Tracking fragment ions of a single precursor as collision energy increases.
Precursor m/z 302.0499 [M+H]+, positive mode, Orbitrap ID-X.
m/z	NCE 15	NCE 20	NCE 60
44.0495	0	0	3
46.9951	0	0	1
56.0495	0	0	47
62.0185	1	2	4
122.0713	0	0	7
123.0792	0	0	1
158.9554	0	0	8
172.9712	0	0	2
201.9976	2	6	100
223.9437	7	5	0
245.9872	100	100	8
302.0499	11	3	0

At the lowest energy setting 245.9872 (C7H9BrN3O2+) is the base peak; at the highest, 201.9976 (C6H9BrN3+) is.
1. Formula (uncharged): C11H16BrN3O2
2. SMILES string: O=C(OC(C)(C)C)N1CCn2c(Br)cnc2C1
